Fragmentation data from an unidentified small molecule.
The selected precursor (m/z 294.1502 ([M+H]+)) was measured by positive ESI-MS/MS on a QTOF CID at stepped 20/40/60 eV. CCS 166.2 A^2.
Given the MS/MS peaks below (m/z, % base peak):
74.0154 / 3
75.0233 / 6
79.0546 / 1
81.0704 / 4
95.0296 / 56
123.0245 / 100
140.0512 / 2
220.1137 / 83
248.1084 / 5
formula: C16H20FNO3
smiles: CCOC(=O)C1(NC(=O)c2cccc(F)c2)CCCCC1
